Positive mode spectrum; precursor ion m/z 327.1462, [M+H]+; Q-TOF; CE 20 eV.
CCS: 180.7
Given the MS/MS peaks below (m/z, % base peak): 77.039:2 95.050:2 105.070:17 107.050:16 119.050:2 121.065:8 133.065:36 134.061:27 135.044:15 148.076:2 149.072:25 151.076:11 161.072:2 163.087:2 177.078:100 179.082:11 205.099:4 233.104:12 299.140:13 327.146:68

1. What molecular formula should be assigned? C17H18N4O3
2. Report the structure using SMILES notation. COc1cccc(-c2nnn(CC(O)COc3ccccc3)n2)c1
